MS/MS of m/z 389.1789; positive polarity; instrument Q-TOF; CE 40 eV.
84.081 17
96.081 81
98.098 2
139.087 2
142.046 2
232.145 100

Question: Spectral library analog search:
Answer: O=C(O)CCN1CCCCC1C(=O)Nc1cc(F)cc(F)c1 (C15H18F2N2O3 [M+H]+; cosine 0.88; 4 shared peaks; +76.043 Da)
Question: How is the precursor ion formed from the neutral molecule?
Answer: [M+H]+
Question: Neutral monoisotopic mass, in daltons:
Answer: 388.1711
Question: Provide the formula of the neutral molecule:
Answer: C20H22F2N4O2
Question: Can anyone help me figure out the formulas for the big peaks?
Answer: 232.145 C13H18N3O+, 96.081 C6H10N+, 84.081 C5H10N+
Question: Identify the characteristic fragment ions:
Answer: 84.081 = tetrahydropyridinium (piperidine type)
Question: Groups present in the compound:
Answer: amide; tertiary amine; benzene ring; pyridine; piperidine; aryl fluoride
Question: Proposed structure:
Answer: Fc1cc(F)cc(NC(=O)C2CCCCN2CC(=O)NCc2cccnc2)c1
